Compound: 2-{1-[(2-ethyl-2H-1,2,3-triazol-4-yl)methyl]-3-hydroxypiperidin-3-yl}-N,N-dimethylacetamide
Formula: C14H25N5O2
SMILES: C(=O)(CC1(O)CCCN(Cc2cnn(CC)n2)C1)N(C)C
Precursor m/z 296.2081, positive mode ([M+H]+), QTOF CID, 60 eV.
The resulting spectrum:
72.045:81[C3H6NO+] 80.049:81[C5H6N+] 81.057:47[C5H7N+] 82.040:883[C3H4N3+] 94.065:60[C6H8N+] 95.072:48[C6H9N+] 96.081:411[C6H10N+] 110.072:999[C5H8N3+]
CCS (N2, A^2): 169.8
